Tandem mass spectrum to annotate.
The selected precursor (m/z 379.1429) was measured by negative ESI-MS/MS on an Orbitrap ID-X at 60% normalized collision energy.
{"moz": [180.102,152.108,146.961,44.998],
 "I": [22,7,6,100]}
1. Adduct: [M+HCOO]-
2. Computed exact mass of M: 334.1448
3. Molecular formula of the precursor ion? C19H24ClN2O4-
4. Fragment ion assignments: 180.102 C10H14NO2-; 152.108 C9H14NO-
5. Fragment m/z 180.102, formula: C10H14NO2-
6. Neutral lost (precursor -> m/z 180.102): C9H10ClNO2
7. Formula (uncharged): C18H23ClN2O2
8. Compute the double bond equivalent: 8
9. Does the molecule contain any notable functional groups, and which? amide; lactam; benzene ring; aryl chloride
10. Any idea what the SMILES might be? C1CCCCC1NC(=O)C1CC(=O)N(c2ccc(C)c(Cl)c2)C1
